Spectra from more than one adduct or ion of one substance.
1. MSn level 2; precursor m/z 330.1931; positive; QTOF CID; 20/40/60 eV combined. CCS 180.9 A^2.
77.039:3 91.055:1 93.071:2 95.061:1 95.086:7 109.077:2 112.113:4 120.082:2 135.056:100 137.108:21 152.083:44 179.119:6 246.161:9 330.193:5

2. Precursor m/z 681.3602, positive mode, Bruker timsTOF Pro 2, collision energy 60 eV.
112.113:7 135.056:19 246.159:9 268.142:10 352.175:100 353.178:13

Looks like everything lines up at 329.1858 from 330.1931 as [M+H]+; 329.1855 from 681.3602 as [2M+Na]+ neutral.
- Determine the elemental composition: C17H23N5O2
- Fragment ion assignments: from the [M+H]+ precursor, 246.161 C14H20N3O+; 152.083 C7H10N3O+; 137.108 C8H13N2+; 135.056 C7H7N2O+; 95.086 C7H11+
- Which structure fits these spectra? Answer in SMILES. Cc1nc(C2(NC(=O)c3n[nH]c4c3CCC4)CCCCCC2)no1
